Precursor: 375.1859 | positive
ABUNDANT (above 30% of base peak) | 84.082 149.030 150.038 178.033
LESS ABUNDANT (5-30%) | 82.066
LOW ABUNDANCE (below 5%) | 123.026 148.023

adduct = [M+H]+
formula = C19H26N4O2S
precursor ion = C19H27N4O2S+
fragments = 178.033 C9H8NOS+; 150.038 C8H8NS+; 149.030 C8H7NS+; 84.082 C5H10N+; 82.066 C5H8N+
groups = amide, tertiary amine, benzene ring, piperazine, pyrrolidine, thiazole
smiles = CN1CCCC1C(=O)N1CCN(Cc2ccc3c(c2)sc(=O)n3C)CC1
instrument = Bruker timsTOF Pro 2
collision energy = 60 eV
ccs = 203.4
